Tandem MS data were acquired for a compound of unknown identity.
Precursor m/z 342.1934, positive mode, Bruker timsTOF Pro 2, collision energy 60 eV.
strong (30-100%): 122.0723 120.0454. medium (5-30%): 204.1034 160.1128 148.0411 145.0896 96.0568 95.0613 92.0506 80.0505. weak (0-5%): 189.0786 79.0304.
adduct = [M+H]+
formula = C18H23N5O2
smiles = N(C(=O)C(C)(C)C)c1ccccc1C(=O)NCCNc1ncccn1
name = 2-(2,2-dimethylpropanamido)-N-{2-[(pyrimidin-2-yl)amino]ethyl}benzamide
